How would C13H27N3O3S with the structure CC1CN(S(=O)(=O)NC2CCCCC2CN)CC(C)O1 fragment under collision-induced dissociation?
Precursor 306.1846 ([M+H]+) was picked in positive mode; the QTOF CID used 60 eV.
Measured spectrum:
# TALL, >30%
95.0864 98.0973 116.1077
# MEDIUM, 5-30%
77.0392 79.9809 82.0658 91.0551 93.0706 109.0075 110.0969
# SHORT, <5%
79.0553 81.0705
Ion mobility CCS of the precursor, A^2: 174.5
